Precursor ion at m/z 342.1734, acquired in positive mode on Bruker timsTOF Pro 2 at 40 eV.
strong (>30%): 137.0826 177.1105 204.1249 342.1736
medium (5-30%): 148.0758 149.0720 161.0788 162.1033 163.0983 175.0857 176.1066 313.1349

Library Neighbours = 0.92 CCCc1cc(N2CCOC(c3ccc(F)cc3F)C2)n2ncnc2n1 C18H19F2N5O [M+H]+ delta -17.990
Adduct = [M+H]+
Formula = C18H20FN5O
Rdbe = 11
Smiles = CCCc1cc(N2CCOC(c3cccc(F)c3)C2)n2ncnc2n1
